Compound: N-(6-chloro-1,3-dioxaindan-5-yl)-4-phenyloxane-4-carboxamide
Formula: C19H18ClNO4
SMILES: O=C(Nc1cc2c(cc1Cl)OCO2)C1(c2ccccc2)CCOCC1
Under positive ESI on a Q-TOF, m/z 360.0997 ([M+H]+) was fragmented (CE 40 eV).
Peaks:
strong (>30%): 91.055 [C7H7+] 105.071 [C8H9+] 117.070 [C9H9+] 131.086 [C10H11+] 143.086 [C11H11+] 161.097 [C11H13O+]
medium (5-30%): 83.050 [C5H7O+] 103.055 [C8H7+] 115.055 [C9H7+] 128.062 [C10H8+] 133.065 [C9H9O+]
